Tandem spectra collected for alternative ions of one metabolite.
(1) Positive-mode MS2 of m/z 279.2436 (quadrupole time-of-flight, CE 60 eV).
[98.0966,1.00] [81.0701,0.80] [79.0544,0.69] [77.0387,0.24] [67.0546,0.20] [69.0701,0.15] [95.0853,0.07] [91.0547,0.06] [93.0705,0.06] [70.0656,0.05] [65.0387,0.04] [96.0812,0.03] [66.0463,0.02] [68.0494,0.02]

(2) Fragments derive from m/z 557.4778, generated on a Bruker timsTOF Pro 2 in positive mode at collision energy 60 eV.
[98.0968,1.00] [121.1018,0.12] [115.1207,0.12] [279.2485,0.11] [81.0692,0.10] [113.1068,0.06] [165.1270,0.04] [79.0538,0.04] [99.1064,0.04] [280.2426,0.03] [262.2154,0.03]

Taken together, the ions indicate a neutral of 278.2363 from 279.2436 as [M+H]+, 278.2353 from 557.4778 as [2M+H]+.
Formula	C17H30N2O
Fragments	from the [2M+H]+ precursor, 165.1270 C11H17O+, 121.1018 C9H13+, 113.1068 C6H13N2+, 98.0968 C6H12N+, 81.0692 C6H9+
Smiles	CC1CCN(C(=O)CC(C2CCC2)C2CCC2)CC1N
